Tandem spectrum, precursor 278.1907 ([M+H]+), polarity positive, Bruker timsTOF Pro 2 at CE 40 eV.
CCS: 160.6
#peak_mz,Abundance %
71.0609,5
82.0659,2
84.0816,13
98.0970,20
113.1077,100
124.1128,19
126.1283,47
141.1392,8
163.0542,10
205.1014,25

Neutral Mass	277.1824
Precursor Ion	C12H28N3O2S+
Fragments	205.1014 C8H17N2O2S+; 163.0542 C5H11N2O2S+; 141.1392 C8H17N2+; 126.1283 C8H16N+; 124.1128 C8H14N+; 113.1077 C6H13N2+; 98.0970 C6H12N+; 84.0816 C5H10N+
Neutral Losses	C4H11N (diethylamine) to 205.1014
Diagnostic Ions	84.0816 = tetrahydropyridinium (piperidine type)
Formula	C12H27N3O2S
Rdbe	1
Groups	tertiary amine; sulfonamide; piperidine
Smiles	CCCN1CCC(NS(=O)(=O)N(CC)CC)CC1
